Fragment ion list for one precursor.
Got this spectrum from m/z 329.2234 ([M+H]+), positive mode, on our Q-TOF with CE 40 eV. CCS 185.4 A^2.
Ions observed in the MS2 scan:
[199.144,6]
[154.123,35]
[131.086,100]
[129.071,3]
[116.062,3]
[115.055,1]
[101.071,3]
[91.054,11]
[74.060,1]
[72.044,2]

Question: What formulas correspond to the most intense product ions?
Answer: 199.144 C10H19N2O2+, 154.123 C9H16NO+, 131.086 C10H11+, 101.071 C4H9N2O+, 91.054 C7H7+
Question: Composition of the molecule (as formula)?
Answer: C20H28N2O2
Question: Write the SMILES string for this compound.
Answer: C1CCC2OCCN(CC(=O)NC3CCCc4ccccc43)C2C1
